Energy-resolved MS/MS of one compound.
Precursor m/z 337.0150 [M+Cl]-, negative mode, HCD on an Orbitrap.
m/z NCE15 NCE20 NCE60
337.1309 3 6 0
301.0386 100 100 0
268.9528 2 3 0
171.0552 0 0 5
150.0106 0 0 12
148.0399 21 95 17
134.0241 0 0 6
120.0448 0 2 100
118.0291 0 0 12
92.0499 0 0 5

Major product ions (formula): 301.0386 C15H10ClN2O3-, 148.0399 C8H6NO2-. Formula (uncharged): C15H11ClN2O3. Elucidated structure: O=C(Cn1c(=O)oc2ccccc21)Nc1ccc(Cl)cc1.
